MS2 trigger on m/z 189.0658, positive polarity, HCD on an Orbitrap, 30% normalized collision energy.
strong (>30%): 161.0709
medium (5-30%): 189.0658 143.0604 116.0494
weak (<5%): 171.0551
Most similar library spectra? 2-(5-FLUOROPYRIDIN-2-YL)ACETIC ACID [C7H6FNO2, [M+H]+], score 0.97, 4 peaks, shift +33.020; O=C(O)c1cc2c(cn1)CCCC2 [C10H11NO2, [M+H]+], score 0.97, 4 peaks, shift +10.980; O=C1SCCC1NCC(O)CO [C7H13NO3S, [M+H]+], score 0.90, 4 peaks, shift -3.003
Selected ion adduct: [M+H]+
Neutral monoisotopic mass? 188.0586
Formulas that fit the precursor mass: C10H8N2O2 (-0.3 ppm), C7H12ClF3 (+3.0 ppm), C5H9ClN6 (+4.3 ppm)
Elemental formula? C10H8N2O2
SMILES: n1c(C(=O)O)cc(N)c2ccccc12
